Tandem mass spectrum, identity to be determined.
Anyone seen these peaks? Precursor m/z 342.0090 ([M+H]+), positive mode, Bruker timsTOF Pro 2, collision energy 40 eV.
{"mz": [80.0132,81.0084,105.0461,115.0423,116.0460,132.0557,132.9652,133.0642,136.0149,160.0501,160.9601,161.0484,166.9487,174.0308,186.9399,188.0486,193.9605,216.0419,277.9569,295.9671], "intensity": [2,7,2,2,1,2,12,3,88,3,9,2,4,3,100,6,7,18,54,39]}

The [M+H]+ assignment implies a neutral mass of 342.0090 - 1.0073 = 341.0017 Da.
Allowing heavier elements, C12H12BrN3O4 fits at +1.8 ppm (RDBE 8).
Interpretation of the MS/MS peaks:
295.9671 C10H7BrN3O3+, loss of ethanol (C2H6O)
277.9569 C10H5BrN3O2+, loss of C2H8O2
216.0419 C10H6N3O3+, loss of C2H7BrO
186.9399 C6H4BrO2+, loss of C6H9N3O2
136.0149 C5H2N3O2+, loss of C7H11BrO2
For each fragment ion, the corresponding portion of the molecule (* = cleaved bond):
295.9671 *C(=O)c1cc(NC(=O)c2oc(Br)cc2C)[nH]n1
216.0419 *C(=O)c1cc(NC(=O)c2oc(*)cc2C)[nH]n1
186.9399 *C(=O)c1oc(Br)cc1C
136.0149 *C(=O)Nc1cc(C(*)=O)n[nH]1
The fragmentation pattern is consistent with O=C(OCC)c1cc(NC(=O)c2oc(Br)cc2C)[nH]n1, formula C12H12BrN3O4.
